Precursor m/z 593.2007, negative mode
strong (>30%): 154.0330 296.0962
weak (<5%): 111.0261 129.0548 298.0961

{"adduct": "[2M-H]-", "neutral_mass": "297.1035", "formula": "C14H19NO4S", "smiles": "Cc1cc(C(=O)NCC2(C(=O)O)CCOCC2)sc1C", "instrument": "Bruker timsTOF Pro 2", "collision_energy": "60 eV", "ccs": "235.0"}
